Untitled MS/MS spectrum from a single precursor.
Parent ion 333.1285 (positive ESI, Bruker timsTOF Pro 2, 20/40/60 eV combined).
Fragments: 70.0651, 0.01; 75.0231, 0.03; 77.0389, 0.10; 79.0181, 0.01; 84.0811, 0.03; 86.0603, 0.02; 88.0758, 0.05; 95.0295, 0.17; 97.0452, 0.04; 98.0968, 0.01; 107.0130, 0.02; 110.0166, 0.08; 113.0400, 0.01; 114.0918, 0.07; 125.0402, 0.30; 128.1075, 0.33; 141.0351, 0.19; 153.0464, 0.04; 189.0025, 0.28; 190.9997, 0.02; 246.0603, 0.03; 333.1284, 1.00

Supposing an [M+H]+ ion, M works out to 333.1285 - 1.0073 = 332.1212 Da.
Of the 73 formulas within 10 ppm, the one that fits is C14H21FN2O4S (+1.9 ppm, RDBE 5).
Product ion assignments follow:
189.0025 C7H6FO3S+, loss of C7H16N2O
128.1075 C7H14NO+, loss of C7H8FNO3S
125.0402 C7H6FO+, loss of C7H16N2O3S
114.0918 C6H12NO+, loss of C8H10FNO3S
110.0166 C6H3FO+, loss of C8H19N2O3S
95.0295 C6H4F+, loss of C8H18N2O4S
77.0389 C6H5+, loss of C8H17FN2O4S; phenyl
Fragmentation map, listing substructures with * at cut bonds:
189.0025 *S(=O)(=O)c1ccc(OC)c(F)c1
128.1075 *CC(C)N1CCOCC1
125.0402 *c1ccc(OC)c(F)c1
114.0918 *C(C)N1CCOCC1
Identified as COc1ccc(S(=O)(=O)NCC(C)N2CCOCC2)cc1F (molecular formula C14H21FN2O4S).
